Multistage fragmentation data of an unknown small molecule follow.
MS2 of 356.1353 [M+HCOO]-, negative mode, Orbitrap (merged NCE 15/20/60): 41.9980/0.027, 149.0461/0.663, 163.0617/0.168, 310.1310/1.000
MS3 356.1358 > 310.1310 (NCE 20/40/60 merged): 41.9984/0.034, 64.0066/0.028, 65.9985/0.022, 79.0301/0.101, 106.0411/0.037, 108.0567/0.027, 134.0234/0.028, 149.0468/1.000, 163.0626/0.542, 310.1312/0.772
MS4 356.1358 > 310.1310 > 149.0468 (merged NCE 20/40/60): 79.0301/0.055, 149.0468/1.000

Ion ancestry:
C17H18N5O4- -(CH2O2)-> C16H16N5O2- -(C10H11NO)-> C6H5N4O-
{"formula": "C16H17N5O2", "smiles": "Cc1ccc(NC(=O)Cn2cnc3c(cnn3C)c2=O)cc1C", "name": "N-(3,4-dimethylphenyl)-2-{1-methyl-4-oxo-1H,4H,5H-pyrazolo[3,4-d]pyrimidin-5-yl}acetamide"}
